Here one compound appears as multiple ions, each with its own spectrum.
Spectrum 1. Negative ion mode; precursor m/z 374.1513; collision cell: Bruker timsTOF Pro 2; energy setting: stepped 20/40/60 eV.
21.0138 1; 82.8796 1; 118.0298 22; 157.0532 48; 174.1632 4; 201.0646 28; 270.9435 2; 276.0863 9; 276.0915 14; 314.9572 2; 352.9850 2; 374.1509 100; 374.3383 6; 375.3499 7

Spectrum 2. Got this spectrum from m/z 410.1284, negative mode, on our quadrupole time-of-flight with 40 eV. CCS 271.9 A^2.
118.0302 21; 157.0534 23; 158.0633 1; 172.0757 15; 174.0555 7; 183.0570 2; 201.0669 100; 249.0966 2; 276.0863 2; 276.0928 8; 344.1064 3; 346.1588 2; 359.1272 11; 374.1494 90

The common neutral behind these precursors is 375.1586 from 374.1513 as [M-H]-, 375.1590 from 410.1284 as [M+Cl]-.
FORMULA	C22H21N3O3
FRAGMENTS	from the [M+Cl]- precursor, 374.1494 C22H20N3O3-, 359.1272 C21H17N3O3-, 201.0669 C11H9N2O2-, 172.0757 C11H10NO-, 118.0302 C7H4NO-
SMILES	COc1ccc2nc(C)c(C(=O)Nc3cccc(C(=O)NC4CC4)c3)cc2c1
